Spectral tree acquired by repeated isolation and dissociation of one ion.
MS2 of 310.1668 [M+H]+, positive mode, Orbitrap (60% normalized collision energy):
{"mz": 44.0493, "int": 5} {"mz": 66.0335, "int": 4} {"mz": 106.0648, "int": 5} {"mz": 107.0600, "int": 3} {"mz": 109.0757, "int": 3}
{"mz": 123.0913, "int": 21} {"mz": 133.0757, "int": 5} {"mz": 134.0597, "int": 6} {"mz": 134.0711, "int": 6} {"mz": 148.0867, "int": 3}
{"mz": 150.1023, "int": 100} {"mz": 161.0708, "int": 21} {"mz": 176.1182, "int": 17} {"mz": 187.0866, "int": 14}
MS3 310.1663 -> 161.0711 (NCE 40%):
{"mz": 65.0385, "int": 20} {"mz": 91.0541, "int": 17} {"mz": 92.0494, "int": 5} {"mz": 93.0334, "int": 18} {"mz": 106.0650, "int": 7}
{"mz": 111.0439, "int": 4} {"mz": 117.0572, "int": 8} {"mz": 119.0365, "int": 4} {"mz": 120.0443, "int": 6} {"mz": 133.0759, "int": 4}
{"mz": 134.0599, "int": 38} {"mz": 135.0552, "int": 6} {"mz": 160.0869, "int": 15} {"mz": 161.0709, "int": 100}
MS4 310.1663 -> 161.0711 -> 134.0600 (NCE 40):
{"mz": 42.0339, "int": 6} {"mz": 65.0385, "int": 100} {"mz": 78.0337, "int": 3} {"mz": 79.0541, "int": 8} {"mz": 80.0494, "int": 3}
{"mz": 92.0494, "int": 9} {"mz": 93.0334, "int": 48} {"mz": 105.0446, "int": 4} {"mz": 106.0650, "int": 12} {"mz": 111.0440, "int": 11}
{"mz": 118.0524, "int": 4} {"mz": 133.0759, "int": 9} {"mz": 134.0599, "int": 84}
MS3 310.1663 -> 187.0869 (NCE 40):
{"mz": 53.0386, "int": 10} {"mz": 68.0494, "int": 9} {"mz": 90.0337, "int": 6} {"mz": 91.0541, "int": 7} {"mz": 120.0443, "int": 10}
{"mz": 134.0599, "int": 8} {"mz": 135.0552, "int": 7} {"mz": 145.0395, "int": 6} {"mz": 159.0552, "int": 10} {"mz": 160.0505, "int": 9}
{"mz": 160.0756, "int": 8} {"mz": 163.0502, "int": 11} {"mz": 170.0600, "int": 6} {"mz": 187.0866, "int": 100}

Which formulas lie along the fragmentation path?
C17H20N5O+ -(C8H11N3)-> C9H9N2O+ -(CHN)-> C8H8NO+
C17H20N5O+ -(C6H9N3)-> C11H11N2O+
FORMULA: C17H19N5O
SMILES: Cc1ncnc(N2CCN(c3nc4ccccc4o3)CC2)c1C
NAME: 2-[4-(5,6-Dimethylpyrimidin-4-yl)piperazin-1-yl]-1,3-benzoxazole
